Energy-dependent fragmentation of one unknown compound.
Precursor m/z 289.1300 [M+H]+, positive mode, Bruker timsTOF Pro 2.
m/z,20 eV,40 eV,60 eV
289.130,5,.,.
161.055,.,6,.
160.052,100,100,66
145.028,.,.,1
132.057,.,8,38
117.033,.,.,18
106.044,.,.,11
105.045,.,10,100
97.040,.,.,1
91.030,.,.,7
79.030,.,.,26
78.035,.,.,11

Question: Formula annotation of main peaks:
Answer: 160.052 C8H6N3O+; 132.057 C7H6N3+
Question: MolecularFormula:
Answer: C14H16N4O3
Question: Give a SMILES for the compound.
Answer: Cc1nn2cccnc2c1C(=O)N1CCC(C)(C(=O)O)C1
Question: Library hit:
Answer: 3-methyl-1-{2-methylpyrazolo[1,5-a]pyrimidine-3-carbonyl}pyrrolidine-3-carboxylic acid
